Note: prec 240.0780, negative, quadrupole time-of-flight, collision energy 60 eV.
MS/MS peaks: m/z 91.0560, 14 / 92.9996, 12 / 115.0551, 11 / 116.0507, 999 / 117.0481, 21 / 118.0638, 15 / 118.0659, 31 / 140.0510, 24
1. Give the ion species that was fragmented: [M-H]-
2. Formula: C13H11N3O2
3. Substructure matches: amide; benzene ring
4. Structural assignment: O=C(c1ccc(=O)[nH]n1)N1CCc2ccccc21
